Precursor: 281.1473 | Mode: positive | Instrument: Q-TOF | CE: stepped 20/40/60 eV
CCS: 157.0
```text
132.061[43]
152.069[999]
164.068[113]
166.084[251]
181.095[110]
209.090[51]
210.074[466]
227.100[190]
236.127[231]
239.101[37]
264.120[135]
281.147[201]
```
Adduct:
[M+H]+
Monoisotopic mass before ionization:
280.1399
Candidate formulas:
C12H19F3N2O2 (+0.6 ppm), C10H24N4OS2 (+3.1 ppm), C12H22F2N2OS (-7.4 ppm); 18 CHNOPSFCl formulas within 10 ppm
State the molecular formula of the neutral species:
C12H19F3N2O2
What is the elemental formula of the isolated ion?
C12H20F3N2O2+
Structure, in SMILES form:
NC1CCC(C(F)(F)F)N(C(=O)COCC2CC2)C1
Record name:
1-[5-amino-2-(trifluoromethyl)piperidin-1-yl]-2-(cyclopropylmethoxy)ethan-1-one
